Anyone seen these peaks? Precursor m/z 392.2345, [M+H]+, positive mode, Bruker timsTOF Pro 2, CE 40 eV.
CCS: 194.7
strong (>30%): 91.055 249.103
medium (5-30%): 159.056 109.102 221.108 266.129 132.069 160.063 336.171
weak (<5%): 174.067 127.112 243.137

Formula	C24H29N3O2
Name	2-{[benzyl(2,2,5,5-tetramethyloxolan-3-yl)amino]methyl}-4H-pyrido[1,2-a]pyrimidin-4-one
Smiles	CC1(C)CC(N(Cc2ccccc2)Cc2cc(=O)n3ccccc3n2)C(C)(C)O1
